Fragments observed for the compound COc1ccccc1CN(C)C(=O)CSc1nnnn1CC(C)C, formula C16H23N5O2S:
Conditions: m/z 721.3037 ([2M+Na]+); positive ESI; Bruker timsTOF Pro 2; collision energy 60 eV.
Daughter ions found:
- >30%: 216.0462, 174.0895, 172.0736
- 5-30%: 162.0111, 125.9990
CCS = 266.8
